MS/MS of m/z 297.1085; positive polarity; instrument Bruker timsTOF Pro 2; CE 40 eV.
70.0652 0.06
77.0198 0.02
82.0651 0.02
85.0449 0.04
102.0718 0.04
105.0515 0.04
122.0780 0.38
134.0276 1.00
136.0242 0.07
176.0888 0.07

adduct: [M+H]+
formula: C11H18F2N2O3S
fragments: 176.0888 C8H12F2NO+; 134.0276 C4H8NO2S+; 122.0780 C5H10F2N+
groups: amide; sulfonamide
smiles: O=C(CCN1CCCS1(=O)=O)N1CC(CC(F)F)C1
name: 2-{3-[3-(2,2-difluoroethyl)azetidin-1-yl]-3-oxopropyl}-1lambda6,2-thiazolidine-1,1-dione
